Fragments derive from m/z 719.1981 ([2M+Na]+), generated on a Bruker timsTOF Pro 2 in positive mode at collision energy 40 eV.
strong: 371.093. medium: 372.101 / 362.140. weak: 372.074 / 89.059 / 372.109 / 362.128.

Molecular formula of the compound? C16H14F2N4O3. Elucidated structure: COC1CC(c2nc(C)no2)N(C(=O)c2c(F)cc(C#N)cc2F)C1.
